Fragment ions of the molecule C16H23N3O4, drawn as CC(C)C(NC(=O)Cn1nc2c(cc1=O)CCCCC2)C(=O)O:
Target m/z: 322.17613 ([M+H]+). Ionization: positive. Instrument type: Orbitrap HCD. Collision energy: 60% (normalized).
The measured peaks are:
Peak m/z           Relative intensity Ion
107.05993          3                  C6H7N2+
130.06459          3
134.07211          2
148.07515          3                  C9H10NO+
149.08328          3                  C9H11NO+
149.10680          19                 C9H13N2+
177.10172          100                C10H13N2O+
195.11232          4
